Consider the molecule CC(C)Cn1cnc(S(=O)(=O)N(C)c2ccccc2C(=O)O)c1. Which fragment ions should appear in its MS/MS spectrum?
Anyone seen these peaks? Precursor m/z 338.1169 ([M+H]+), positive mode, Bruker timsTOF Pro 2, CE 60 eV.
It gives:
high [above 30% of base peak]: 104.0505 [C7H6N+] 105.0580 [C7H7N+]
mid [5-30%]: 77.0401 [C6H5+] 78.0473 [C6H6+] 132.0450 [C8H6NO+] 133.0526 [C8H7NO+] 185.0592 200.0826
low [below 5%]: 91.0552 [C7H7+] 116.0502 [C8H6N+] 134.0607 [C8H8NO+] 151.0635 [C8H9NO2+]
